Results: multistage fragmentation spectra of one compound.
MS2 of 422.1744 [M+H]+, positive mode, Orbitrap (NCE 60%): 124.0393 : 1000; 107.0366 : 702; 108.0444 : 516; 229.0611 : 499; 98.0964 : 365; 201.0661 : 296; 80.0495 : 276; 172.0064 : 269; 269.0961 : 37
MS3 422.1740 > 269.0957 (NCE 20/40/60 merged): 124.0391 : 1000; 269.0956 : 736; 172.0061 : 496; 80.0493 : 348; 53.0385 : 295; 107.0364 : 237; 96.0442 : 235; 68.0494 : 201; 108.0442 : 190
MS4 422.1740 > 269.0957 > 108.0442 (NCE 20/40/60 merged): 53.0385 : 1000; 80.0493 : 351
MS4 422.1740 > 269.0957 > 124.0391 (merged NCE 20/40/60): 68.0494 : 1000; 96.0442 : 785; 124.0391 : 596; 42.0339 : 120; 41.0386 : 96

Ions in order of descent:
C20H28N3O5S+ -(C8H11NO2)-> C12H17N2O3S+ -(C6H11NO2S)-> C6H6NO+
formula	C20H27N3O5S
smiles	COc1ccc(OC)c(NC(=O)c2cc(S(=O)(=O)N3CCCC(C)C3)cn2C)c1
name	N-(2,5-dimethoxyphenyl)-1-methyl-4-[(3-methylpiperidin-1-yl)sulfonyl]-1H-pyrrole-2-carboxamide
